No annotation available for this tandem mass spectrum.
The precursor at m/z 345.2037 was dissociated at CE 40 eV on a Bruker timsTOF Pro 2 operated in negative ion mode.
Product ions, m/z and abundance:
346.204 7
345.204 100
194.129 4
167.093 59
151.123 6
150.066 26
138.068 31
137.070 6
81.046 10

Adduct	[M-H]-
Formula	C17H26N6O2
Groups	amide; piperidine; pyrazole
Smiles	CCC(CC)n1ncc(C(=O)N2CCC(c3nc(=O)[nH][nH]3)CC2)c1C
Name	5-{1-[5-methyl-1-(pentan-3-yl)-1H-pyrazole-4-carbonyl]piperidin-4-yl}-2,3-dihydro-1H-1,2,4-triazol-3-one
